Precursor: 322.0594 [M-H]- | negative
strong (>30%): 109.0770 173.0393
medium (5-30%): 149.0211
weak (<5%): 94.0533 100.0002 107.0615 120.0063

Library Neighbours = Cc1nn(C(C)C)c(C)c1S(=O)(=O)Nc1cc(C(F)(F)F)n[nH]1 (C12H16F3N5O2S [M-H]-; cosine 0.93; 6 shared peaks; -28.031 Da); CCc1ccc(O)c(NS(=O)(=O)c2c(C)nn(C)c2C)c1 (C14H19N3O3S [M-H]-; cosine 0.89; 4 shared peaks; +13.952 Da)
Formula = C10H12F3N5O2S
Fragments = 173.0393 C6H9N2O2S-; 109.0770 C6H9N2-
Rdbe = 6
Smiles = Cc1nn(C)c(C)c1S(=O)(=O)Nc1cc(C(F)(F)F)n[nH]1
Instrument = Bruker timsTOF Pro 2
Collision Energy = 40 eV
Ccs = 163.7
